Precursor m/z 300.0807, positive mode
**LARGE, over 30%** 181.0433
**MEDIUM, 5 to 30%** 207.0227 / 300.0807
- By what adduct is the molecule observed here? [M+H]+
- How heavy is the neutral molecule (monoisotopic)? 299.0728
- Provide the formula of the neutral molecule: C15H13N3O2S
- Note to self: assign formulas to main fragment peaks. 207.0227 C9H7N2O2S+; 181.0433 C8H9N2OS+
- Annotation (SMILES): COc1ccc2nc(NC(=O)Nc3ccccc3)sc2c1
- Any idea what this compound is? Frentizole
- Which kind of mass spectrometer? Orbitrap ID-X
- CE: NCE 20
